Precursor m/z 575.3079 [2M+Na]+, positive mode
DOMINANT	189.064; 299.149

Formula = C14H20N4O2
Fragments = 299.149 C14H20N4NaO2+, 189.064 C8H10N2NaO2+
Smiles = Cc1cc(NC(=O)CC(C)n2nc(C)c(C)c2C)no1
Instrument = Bruker timsTOF Pro 2
Collision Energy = 20/40/60 eV combined
Ccs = 258.6
